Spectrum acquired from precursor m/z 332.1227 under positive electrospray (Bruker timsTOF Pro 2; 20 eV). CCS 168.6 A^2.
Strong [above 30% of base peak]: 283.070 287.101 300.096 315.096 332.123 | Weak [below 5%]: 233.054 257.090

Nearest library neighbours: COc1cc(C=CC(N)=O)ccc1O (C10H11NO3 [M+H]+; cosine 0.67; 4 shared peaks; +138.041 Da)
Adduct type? [M+H]+
Enter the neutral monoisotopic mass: 331.1144
Which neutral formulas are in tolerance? C10H18N7O4P (-1.1 ppm), C15H20F2NO3P (+1.6 ppm), C14H16F3N3O3 (+3.2 ppm), C8H19ClFN7O4 (-5.1 ppm), C9H19F2N5O4S (+8.6 ppm); 58 CHNOPSFCl formulas within 10 ppm
MolecularFormula: C14H16F3N3O3
Q: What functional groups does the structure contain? ester; amide; methoxy; pyridine; piperidine; trifluoromethyl
Identified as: methyl 2-(3-carbamoylpiperidin-1-yl)-6-(trifluoromethyl)pyridine-3-carboxylate
In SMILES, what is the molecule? C1C(C(N)=O)CCCN1c1nc(C(F)(F)F)ccc1C(=O)OC
